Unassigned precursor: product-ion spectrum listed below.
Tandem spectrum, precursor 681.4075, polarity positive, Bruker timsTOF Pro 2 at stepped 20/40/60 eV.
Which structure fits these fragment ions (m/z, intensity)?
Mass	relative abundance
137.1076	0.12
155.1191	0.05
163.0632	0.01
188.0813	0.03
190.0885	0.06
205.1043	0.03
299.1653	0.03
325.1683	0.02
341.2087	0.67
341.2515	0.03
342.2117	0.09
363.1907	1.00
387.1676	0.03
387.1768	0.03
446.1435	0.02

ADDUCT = [2M+H]+
NEUTRAL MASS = 340.2012
PRECURSOR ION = C36H49N12O2+
FRAGMENTS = 341.2087 C18H25N6O+; 137.1076 C8H13N2+
FORMULA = C18H24N6O
RDBE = 10
GROUPS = amide; pyridine; pyrazole
SMILES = CC(C)C(NC(=O)c1cnc2c(cnn2C(C)C)c1)c1cnn(C)c1
